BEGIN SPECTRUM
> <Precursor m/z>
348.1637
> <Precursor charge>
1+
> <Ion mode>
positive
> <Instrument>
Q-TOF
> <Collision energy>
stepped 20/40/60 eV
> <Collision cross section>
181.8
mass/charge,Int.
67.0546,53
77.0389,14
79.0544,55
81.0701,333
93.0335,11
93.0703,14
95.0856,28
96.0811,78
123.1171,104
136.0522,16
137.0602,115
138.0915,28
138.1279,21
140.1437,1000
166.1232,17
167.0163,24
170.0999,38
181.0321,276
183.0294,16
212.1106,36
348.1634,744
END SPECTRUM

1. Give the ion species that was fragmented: [M+H]+
2. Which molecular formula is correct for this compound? C19H25NO3S
3. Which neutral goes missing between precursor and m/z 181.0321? C10H17NO
4. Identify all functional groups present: amide, thioether, benzene ring, piperidine
5. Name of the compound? 1-(decahydroquinolin-1-yl)-2-(2,3-dihydro-1,4-benzodioxin-6-ylsulfanyl)ethan-1-one
6. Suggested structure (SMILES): O=C(CSc1ccc2c(c1)OCCO2)N1CCCC2CCCCC21
